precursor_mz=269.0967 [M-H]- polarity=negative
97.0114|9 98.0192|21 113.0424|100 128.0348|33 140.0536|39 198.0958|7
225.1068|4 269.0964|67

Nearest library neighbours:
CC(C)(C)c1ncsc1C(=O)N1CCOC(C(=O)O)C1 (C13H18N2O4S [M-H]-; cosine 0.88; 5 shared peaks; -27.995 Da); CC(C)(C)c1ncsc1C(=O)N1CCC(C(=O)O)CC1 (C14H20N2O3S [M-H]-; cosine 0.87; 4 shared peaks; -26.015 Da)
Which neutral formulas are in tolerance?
C12H18N2O3S (+0.6 ppm), C12H15F5O (-1.2 ppm), C10H23O4PS (-5.5 ppm), C12H18F4S (-9.5 ppm); 29 CHNOPSFCl formulas within 10 ppm
Which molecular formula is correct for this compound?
C12H18N2O3S
Assign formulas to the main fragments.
225.1068 C11H17N2OS-, 140.0536 C7H10NS-, 128.0348 C5H6NO3-
Identify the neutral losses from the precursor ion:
CO2 (carbon dioxide) to 225.1068
Candidate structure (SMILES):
CCC(NC(=O)c1scnc1C(C)(C)C)C(=O)O
Which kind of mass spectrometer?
Bruker timsTOF Pro 2
CE:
stepped 20/40/60 eV
Collision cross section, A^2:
233.3
